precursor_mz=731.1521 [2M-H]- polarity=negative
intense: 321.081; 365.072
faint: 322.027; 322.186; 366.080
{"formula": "C18H14N4O3S", "instrument": "Bruker timsTOF Pro 2", "collision_energy": "40 eV", "ccs": "246.5"}
